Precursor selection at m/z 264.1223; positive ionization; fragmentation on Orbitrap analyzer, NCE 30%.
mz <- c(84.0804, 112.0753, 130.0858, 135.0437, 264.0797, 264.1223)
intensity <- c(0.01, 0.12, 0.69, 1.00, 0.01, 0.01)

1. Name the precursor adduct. [M+H]+
2. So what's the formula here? C14H17NO4
3. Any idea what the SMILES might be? Cc1ccc(O)c(C(=O)N2CCC(C(=O)O)CC2)c1
4. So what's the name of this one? 1-(2-hydroxy-5-methylbenzoyl)piperidine-4-carboxylic acid
